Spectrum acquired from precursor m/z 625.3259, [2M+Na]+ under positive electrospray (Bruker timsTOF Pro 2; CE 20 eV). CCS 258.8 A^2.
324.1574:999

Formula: C18H23NO3. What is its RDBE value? 8.
